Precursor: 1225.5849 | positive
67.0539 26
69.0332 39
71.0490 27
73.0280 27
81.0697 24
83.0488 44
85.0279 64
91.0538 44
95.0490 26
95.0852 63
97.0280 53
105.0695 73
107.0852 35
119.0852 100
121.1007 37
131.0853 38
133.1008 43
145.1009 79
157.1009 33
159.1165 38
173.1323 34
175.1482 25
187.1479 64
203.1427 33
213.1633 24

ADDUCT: [M+H]+
FORMULA: C57H92O28
PRECURSOR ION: C57H93O28+
FRAGMENTS: 97.0280 C5H5O2+, 85.0279 C4H5O2+, 81.0697 C6H9+, 73.0280 C3H5O2+, 71.0490 C4H7O+, 69.0332 C4H5O+, 67.0539 C5H7+
RDBE: 12
SMILES: CC1OC(OC2C(OC(=O)C34CCC(C)(C)CC3C3=CCC5C6(C)CC(O)C(OC7OC(CO)C(O)C(O)C7O)C(CO)(CO)C6CCC5(C)C3(C)CC4O)OCC(O)C2O)C(O)C(O)C1OC1OCC(O)C(OC2OCC(O)(CO)C2O)C1O
NAME: Platycodin D
MAIN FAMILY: Campanulaceae
INSTRUMENT: Orbitrap ID-X
COLLISION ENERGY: NCE 60
